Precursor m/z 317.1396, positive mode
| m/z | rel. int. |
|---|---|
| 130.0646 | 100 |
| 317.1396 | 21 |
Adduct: [M+H]+
Neutral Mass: 316.1324
Candidate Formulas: C19H16N4O (-0.3 ppm), C8H21FN6O4S (-1.8 ppm), C12H13FN10 (+4.6 ppm), C16H22F2O2S (+4.6 ppm); 25 CHNOPSFCl formulas within 5 ppm
Formula: C19H16N4O
Smiles: O=C(Cn1ccc2ccccc21)Nc1ccc(-c2ccn[nH]2)cc1
Instrument: Orbitrap ID-X
Collision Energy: 20% (normalized)
